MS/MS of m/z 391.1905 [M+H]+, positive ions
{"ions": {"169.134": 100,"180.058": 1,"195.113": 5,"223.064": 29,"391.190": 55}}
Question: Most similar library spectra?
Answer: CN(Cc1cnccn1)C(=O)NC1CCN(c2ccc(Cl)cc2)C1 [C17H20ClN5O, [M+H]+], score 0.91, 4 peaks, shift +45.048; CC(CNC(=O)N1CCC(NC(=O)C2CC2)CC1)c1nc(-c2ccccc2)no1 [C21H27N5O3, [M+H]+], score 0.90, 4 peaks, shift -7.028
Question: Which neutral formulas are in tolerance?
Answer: C18H26N6O2S (-1.5 ppm), C20H27ClN4O2 (+2.5 ppm), C20H26F4O3 (+3.6 ppm), C10H27FN8O5S (+5.9 ppm), C22H30O4S (-8.3 ppm); 100 CHNOPSFCl formulas within 10 ppm
Question: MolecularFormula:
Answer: C20H27ClN4O2
Question: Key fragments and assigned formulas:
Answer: 223.064 C11H12ClN2O+, 195.113 C10H15N2O2+, 169.134 C9H17N2O+
Question: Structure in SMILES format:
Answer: CN1CCC2(CCN(C(=O)NC3CCN(c4ccc(Cl)cc4)C3)CC2)C1=O
Question: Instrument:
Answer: Bruker timsTOF Pro 2
Question: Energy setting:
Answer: 20 eV
Question: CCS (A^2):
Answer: 195.0
